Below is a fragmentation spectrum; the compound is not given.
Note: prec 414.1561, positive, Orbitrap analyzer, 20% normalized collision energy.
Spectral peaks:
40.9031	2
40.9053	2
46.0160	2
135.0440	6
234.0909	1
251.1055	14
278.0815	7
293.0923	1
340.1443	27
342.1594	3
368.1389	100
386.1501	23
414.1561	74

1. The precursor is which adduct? [M+H]+
2. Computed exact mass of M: 413.1488
3. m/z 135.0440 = C8H7O2+
4. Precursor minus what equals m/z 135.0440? C15H13N5O
5. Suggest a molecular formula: C23H19N5O3
6. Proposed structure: c1cc(C(=O)NCc2cccnc2)ccc1-c1cn(Cc2ccc(C(=O)O)cc2)nn1
7. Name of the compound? 4-((4-(4-((Pyridin-3-ylmethyl)carbamoyl)phenyl)-1H-1,2,3-triazol-1-yl)methyl)benzoic acid
